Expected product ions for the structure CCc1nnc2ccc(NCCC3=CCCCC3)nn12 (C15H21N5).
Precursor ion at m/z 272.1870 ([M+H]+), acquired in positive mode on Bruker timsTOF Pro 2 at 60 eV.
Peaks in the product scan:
81.0706 | 4% (C6H9+); 93.0463 | 8%; 94.0416 | 8%; 95.0492 | 18%; 121.0523 | 14% (C5H5N4+); 122.0726 | 4%; 134.0593 | 17% (C6H6N4+); 147.0675 | 31% (C7H7N4+); 149.0832 | 100% (C7H9N4+); 161.0703 | 7% (C7H7N5+); 164.0938 | 4% (C7H10N5+); 176.0940 | 24% (C8H10N5+)
